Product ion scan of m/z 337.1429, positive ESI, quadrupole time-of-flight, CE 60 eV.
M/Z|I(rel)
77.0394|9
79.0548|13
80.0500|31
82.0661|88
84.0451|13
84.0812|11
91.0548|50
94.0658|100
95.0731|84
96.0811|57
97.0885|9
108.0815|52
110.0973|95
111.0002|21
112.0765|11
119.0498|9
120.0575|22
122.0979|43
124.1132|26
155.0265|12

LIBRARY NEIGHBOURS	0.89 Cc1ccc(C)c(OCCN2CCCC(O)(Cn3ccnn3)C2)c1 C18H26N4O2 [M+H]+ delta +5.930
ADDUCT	[M+H]+
FORMULA	C16H21ClN4O2
SMILES	OC1(Cn2ccnn2)CCCN(CCOc2ccccc2Cl)C1
NAME	1-[2-(2-chlorophenoxy)ethyl]-3-[(1H-1,2,3-triazol-1-yl)methyl]piperidin-3-ol
